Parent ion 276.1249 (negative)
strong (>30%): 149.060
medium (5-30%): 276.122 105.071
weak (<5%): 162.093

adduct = [M-H]-
candidate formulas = C8H16F5N5 (-1.5 ppm), C15H19NO4 (+2.8 ppm), C10H20ClN5O2 (+5.9 ppm), C12H23NO4S (-9.4 ppm); 16 CHNOPSFCl formulas within 10 ppm
formula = C15H19NO4
smiles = Cc1cc(C)cc(C(=O)N2CCOC(CC(=O)O)C2)c1
name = 2-[4-(3,5-dimethylbenzoyl)morpholin-2-yl]acetic acid
instrument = Bruker timsTOF Pro 2
collision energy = 20 eV
ccs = 178.5
